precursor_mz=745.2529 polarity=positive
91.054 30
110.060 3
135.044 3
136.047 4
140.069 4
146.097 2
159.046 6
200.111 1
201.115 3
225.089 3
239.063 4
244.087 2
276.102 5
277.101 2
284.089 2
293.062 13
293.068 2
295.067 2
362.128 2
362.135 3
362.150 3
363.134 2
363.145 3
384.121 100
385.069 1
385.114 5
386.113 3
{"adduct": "[2M+Na]+", "formula": "C22H19NO4", "diagnostic_ions": "91.054 = benzyl/tropylium", "rdbe": "14", "name": "N-[4-(benzyloxy)phenyl]-2,3-dihydro-1,4-benzodioxine-2-carboxamide", "smiles": "O=C(Nc1ccc(OCc2ccccc2)cc1)C1COc2ccccc2O1", "instrument": "Bruker timsTOF Pro 2", "collision_energy": "60 eV", "ccs": "263.1"}
